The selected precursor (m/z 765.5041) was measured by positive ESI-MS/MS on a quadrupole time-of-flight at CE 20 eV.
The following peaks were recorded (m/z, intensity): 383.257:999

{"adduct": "[2M+H]+", "neutral_mass": "382.2481", "formula": "C21H30N6O", "precursor_ion": "C42H61N12O2+", "fragments": "383.257 C21H31N6O+"}
